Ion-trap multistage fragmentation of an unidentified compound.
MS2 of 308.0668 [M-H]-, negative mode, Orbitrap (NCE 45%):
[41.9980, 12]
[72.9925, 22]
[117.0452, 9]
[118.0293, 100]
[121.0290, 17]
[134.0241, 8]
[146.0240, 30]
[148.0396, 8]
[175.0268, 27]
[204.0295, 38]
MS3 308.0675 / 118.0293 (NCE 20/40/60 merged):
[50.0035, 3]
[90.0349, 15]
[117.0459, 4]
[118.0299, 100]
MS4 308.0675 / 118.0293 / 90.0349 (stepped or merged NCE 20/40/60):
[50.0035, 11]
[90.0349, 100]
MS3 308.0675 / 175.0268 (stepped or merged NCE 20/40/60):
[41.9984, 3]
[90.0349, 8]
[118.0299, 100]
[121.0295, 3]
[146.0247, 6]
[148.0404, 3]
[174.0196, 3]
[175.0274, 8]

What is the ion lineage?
C16H10N3O4-, minus C9H6N2O3 gives C7H4NO-, minus CO gives C6H4N-
- Based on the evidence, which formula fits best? C16H11N3O4
- Structure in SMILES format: O=C(Nc1cc(-c2ccccn2)no1)c1ccc2c(c1)OCO2
- Which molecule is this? N-[3-(PYRIDIN-2-YL)-1,2-OXAZOL-5-YL]-2H-1,3-BENZODIOXOLE-5-CARBOXAMIDE
